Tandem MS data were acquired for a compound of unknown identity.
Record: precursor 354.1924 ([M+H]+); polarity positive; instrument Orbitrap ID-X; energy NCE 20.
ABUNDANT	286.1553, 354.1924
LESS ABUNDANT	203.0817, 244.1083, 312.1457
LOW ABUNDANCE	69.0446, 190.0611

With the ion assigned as [M+H]+, the free molecule has mass 354.1924 - 1.0073 = 353.1851.
Note: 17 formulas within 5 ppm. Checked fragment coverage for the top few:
C19H23N5O2 -0.1 ppm, 100%
C10H25FN9O2P -0.5 ppm, 99%
C11H25ClFN9O -1.0 ppm, 99%
Scoring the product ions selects C19H23N5O2 (mass error -0.1 ppm, RDBE 11).
Consistent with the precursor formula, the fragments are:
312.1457 C16H18N5O2+, loss of propene (C3H6)
286.1553 C16H20N3O2+, loss of C3H4N2
244.1083 C13H14N3O2+, loss of C6H10N2
203.0817 C11H11N2O2+, loss of C8H13N3
Portions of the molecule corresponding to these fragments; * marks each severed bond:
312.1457 *c1noc2nc(C)cc(C(=O)N3CCCC(n4ccnc4)C3)c12
286.1553 *C1CCCN(C(=O)c2cc(C)nc3onc(C(C)C)c23)C1
203.0817 *C(=O)c1cc(C)nc2onc(C(C)C)c12
Formula C19H23N5O2 - structure C1(n2ccnc2)CCCN(C(=O)c2cc(C)nc3onc(C(C)C)c23)C1.
